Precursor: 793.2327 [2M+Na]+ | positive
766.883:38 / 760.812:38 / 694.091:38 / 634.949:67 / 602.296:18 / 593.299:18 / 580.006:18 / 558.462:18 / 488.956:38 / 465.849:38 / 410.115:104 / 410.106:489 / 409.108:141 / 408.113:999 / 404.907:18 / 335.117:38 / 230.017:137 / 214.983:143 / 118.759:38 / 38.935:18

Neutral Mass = 385.1211
Formula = C19H25Cl2NO3
Instrument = Bruker timsTOF Pro 2
Collision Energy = 60 eV
Ccs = 263.1
